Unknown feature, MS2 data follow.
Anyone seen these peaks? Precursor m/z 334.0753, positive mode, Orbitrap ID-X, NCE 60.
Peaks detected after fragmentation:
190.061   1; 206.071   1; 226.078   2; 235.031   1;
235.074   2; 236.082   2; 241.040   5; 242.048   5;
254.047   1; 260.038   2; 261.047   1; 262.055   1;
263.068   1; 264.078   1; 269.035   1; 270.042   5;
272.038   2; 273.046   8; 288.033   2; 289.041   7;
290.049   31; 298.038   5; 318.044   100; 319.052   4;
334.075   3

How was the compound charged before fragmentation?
[M+H]+
So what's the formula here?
C16H13ClFN3O2
Molecular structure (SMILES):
c1nc(Nc2ccc(Cl)cc2F)c2cc(OC)c(OC)cc2n1
